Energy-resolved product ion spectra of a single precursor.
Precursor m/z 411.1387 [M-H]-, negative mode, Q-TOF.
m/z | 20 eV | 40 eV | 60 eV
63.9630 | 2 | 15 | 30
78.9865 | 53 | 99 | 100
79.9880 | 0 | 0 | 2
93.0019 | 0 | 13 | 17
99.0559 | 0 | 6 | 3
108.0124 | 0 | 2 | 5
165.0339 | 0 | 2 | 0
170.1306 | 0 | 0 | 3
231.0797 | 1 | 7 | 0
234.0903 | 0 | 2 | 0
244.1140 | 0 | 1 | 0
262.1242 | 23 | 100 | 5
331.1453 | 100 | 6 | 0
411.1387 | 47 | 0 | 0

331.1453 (C13H23N4O4S-) rules the low-energy spectrum, and 78.9865 (CH3O2S-) rules the high-energy one.
1. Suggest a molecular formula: C14H28N4O6S2
2. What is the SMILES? CCS(=O)(=O)NCC(=O)N1CCCC1CN(C)C(=O)CN(C)S(C)(=O)=O
3. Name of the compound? N-{[(2R)-1-(2-ethanesulfonamidoacetyl)pyrrolidin-2-yl]methyl}-N-methyl-2-(N-methylmethanesulfonamido)acetamide
